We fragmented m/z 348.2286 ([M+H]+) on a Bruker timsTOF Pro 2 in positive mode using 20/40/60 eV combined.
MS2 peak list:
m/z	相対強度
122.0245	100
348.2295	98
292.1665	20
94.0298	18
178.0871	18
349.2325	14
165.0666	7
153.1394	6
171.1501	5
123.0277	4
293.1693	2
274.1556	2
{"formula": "C19H29N3O3", "smiles": "CC(C)COc1ncccc1C(=O)N1CCN(C2CCCC2O)CC1"}
